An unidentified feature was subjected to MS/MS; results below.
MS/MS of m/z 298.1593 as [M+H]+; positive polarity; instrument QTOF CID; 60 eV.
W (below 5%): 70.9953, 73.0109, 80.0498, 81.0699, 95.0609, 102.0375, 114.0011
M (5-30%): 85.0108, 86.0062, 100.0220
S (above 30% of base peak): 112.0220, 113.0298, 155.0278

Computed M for [M+H]+: 298.1593 - 1.0073 = 297.1520
Candidates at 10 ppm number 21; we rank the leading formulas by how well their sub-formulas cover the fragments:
C14H23N3O2S +3.1 ppm, 100%
C9H21F2N7S -9.1 ppm, 71%
C9H24ClN7S +6.0 ppm, 54%
Of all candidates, C14H23N3O2S explains the product ions best (+3.1 ppm, RDBE 5).
Annotated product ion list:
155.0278 C6H7N2OS+, loss of C8H17NO
113.0298 C5H7NS+, loss of C9H17N2O2
112.0220 C5H6NS+, loss of C9H18N2O2
100.0220 C4H6NS+, loss of C10H18N2O2
95.0609 C5H7N2+, loss of C9H17NO2S
86.0062 C3H4NS+, loss of C11H20N2O2
Fragment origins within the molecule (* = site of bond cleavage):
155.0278 *C(=O)NCc1scnc1C
113.0298 *Cc1scnc1C
112.0220 *Cc1scnc1C
100.0220 *c1scnc1C
Top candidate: 3-[(4-methyl-1,3-thiazol-5-yl)methyl]-1-(2,2,5,5-tetramethyloxolan-3-yl)urea, C14H23N3O2S, SMILES s1cnc(C)c1CNC(=O)NC1CC(C)(C)OC1(C)C
The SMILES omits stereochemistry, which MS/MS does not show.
